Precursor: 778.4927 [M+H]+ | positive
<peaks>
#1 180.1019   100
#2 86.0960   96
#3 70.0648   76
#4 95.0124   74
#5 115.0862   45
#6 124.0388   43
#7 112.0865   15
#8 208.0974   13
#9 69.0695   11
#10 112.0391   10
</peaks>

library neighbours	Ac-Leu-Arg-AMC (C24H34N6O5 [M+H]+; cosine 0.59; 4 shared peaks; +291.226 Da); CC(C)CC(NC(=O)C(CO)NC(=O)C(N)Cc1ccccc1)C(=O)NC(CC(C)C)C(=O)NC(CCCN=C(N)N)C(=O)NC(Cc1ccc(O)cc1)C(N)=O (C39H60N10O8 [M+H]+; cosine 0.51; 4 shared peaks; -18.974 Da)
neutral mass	777.4861
formula	C36H63N11O8
fragments	180.1019 C10H14NO2+, 115.0862 C5H11N2O+, 95.0124 C5H3O2+, 86.0960 C5H12N+, 70.0648 C4H8N+
smiles	CCC(C)C(NC(=O)C(CC(C)C)NC(=O)c1ccco1)C(=O)NCC(=O)NC(CCCN=C(N)N)C(=O)NC(CC(C)C)C(=O)NC(CCCN)C(N)=O
name	2-furoyl-LIGRLO-amide
instrument	Orbitrap ID-X
collision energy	NCE 60%
